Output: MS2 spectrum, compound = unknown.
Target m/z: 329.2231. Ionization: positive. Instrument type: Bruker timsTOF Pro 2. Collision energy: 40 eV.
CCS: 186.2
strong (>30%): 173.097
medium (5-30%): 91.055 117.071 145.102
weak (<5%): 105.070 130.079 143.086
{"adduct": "[M+H]+", "formula": "C20H28N2O2", "smiles": "CN(C)C(=O)C1CCN(C(=O)c2cccc(C3CCCC3)c2)CC1"}
